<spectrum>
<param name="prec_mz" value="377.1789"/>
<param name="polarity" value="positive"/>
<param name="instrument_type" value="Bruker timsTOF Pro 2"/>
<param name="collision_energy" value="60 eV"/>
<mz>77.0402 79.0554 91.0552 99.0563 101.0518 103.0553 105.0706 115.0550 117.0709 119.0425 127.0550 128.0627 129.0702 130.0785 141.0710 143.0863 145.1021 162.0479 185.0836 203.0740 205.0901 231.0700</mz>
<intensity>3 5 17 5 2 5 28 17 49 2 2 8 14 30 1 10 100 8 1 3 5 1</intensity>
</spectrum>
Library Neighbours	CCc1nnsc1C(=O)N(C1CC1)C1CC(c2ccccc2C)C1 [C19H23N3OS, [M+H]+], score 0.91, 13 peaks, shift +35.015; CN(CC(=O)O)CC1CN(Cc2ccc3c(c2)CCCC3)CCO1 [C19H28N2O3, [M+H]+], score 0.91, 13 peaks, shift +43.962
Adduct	[M+H]+
Candidate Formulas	C19H22F2N4O2 (+1.4 ppm), C17H27F2N2O3P (-3.0 ppm), C17H24N6O2S (+9.2 ppm), C24H22F2N2 (-9.3 ppm); 88 CHNOPSFCl formulas within 10 ppm
Formula	C19H22F2N4O2
Smiles	O=C(Cc1ccc2c(c1)CCCC2)N1CCn2c(nn(CC(F)F)c2=O)C1
